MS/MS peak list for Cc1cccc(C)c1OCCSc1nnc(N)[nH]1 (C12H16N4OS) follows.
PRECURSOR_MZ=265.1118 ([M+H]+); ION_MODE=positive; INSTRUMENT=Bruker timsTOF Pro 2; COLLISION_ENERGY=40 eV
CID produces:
INTENSE (over 30%): [105.0702 [C8H9+],143.0392 [C4H7N4S+],116.0154,77.0386 [C6H5+],115.0075 [C2H3N4S+],79.0542 [C6H7+]]
MODERATE (5 to 30%): [117.0236 [C2H5N4S+],121.0651 [C8H9O+],103.0544 [C8H7+],84.9856 [C2HN2S+],91.0543 [C7H7+],84.0558,93.0697 [C7H9+],134.0730,101.0172,126.0119 [C4H4N3S+],121.1015 [C9H13+]]
